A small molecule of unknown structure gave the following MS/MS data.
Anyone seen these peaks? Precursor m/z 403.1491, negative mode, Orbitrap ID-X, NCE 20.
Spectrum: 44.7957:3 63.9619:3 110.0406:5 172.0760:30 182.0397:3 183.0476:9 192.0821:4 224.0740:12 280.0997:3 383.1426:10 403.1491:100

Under [M-H]-, neutral M equals 403.1491 + 1.0073 = 404.1564 Da.
Within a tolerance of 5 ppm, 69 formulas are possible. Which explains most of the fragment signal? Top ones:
C11H23F3N8O3S -0.5 ppm, 97%
C21H25FN2O3S -1.5 ppm, 97%
C14H22F2N8O2S +2.3 ppm, 97%
The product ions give C21H25FN2O3S and C11H23F3N8O3S the same support; formula: C21H25FN2O3S (-1.5 ppm, RDBE 10).
Breaking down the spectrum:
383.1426 C21H23N2O3S-, loss of hydrogen fluoride (FH)
224.0740 C11H14NO2S-, loss of C10H10FNO
183.0476 C9H11O2S-, loss of C12H13FN2O
172.0760 C11H10NO-, loss of C10H14FNO2S
110.0406 C6H5FN-, loss of C15H19NO3S
63.9619 O2S-, loss of C21H24FN2O
Observed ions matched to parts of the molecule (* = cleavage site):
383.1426 *c1ccccc1NC(=O)C1CCCN(S(=O)(=O)c2c(C)cc(C)cc2C)C1
183.0476 *S(=O)(=O)c1c(C)cc(C)cc1C
110.0406 *Nc1ccccc1F
Record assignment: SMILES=Cc1cc(C)c(S(=O)(=O)N2CCCC(C(=O)Nc3ccccc3F)C2)c(C)c1; formula=C21H25FN2O3S
